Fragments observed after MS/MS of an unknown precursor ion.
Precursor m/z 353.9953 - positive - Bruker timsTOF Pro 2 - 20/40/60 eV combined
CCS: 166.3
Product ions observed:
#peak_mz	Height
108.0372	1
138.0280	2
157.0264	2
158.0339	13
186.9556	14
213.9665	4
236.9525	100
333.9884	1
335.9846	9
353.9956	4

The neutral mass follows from [M+H]+ as 353.9953 - 1.0073 = 352.9880 Da.
Elemental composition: C12H11BrF3NO3, +1.7 ppm, RDBE 6.
Main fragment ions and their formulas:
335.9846 C12H10BrF3NO2+, loss of water (H2O)
236.9525 C8H5BrF3+, loss of C4H7NO3
213.9665 C8H6BrFN+, loss of C4H6F2O3
186.9556 C7H5BrF+, loss of C5H7F2NO3
158.0339 C8H5F3+, loss of C4H7BrNO3
What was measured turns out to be C(=O)(NCc1ccc(Br)cc1C(F)(F)F)C(C)C(=O)O, i.e. C12H11BrF3NO3.
